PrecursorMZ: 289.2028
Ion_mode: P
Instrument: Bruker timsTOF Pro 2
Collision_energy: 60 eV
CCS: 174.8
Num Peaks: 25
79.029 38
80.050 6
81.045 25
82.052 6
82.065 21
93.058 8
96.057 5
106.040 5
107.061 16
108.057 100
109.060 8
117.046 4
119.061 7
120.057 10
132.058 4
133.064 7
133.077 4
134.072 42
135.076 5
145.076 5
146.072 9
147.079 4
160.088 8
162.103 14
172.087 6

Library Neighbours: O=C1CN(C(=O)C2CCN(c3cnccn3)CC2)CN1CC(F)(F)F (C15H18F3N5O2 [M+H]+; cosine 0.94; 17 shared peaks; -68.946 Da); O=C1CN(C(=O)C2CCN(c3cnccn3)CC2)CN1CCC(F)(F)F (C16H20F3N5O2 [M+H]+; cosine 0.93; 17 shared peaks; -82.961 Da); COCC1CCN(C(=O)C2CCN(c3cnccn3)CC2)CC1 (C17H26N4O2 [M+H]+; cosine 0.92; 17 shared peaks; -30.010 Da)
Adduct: [M+H]+
Formula: C16H24N4O
Fragments: 162.103 C9H12N3+; 134.072 C7H8N3+; 120.057 C6H6N3+; 108.057 C5H6N3+; 107.061 C6H7N2+; 82.065 C5H8N+; 81.045 C4H5N2+; 79.029 C4H3N2+
Groups: amide, piperidine
Smiles: O=C(NC1CCCCC1)C1CCN(c2cnccn2)CC1
Name: N-cyclohexyl-1-(pyrazin-2-yl)piperidine-4-carboxamide
